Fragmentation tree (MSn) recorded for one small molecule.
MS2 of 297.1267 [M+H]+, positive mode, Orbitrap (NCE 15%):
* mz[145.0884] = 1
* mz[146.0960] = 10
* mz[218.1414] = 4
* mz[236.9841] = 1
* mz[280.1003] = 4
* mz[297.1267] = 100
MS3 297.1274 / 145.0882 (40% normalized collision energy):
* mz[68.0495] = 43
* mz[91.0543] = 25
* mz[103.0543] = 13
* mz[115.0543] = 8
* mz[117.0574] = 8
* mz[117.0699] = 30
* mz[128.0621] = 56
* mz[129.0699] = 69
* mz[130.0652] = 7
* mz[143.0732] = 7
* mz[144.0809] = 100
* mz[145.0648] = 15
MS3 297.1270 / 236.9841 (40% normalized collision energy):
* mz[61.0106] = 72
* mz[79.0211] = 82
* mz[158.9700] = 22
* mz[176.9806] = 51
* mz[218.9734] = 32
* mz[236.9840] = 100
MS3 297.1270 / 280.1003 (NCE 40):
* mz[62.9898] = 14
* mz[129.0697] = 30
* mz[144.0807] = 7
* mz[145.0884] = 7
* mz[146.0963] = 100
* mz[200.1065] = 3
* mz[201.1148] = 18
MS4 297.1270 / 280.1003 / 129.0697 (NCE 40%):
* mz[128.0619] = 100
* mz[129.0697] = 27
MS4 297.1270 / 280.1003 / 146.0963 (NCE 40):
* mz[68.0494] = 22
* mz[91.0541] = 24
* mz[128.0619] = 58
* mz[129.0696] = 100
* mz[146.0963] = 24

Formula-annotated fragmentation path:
C14H21N2O3S+, minus C4H10NO3S gives C10H11N+
C14H21N2O3S+, minus H3N gives C14H18NO3S+, minus C4H9NO3S gives C10H9+
C14H21N2O3S+, minus H3N gives C14H18NO3S+, minus C4H6O3S gives C10H12N+
Q: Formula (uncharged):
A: C14H20N2O3S
Q: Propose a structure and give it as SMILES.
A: CC(C(=O)N1CC(N)C(c2ccccc2)C1)S(C)(=O)=O
